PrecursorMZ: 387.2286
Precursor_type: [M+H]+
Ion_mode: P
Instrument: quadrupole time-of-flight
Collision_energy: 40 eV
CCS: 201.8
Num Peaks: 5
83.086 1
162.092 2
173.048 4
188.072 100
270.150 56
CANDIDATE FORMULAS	C22H30N2O4 (+2.0 ppm), C13H35N6O3PS (-4.1 ppm), C17H36FO6P (-5.3 ppm), C18H26N8O2 (+8.9 ppm); 58 CHNOPSFCl formulas within 10 ppm
FORMULA	C22H30N2O4
FRAGMENTS	270.150 C17H20NO2+; 188.072 C11H10NO2+
RDBE	9
SMILES	O1CCC(O)(CNC(=O)c2c(C)n(C3CCCCC3)c3ccc(OC)cc23)C1
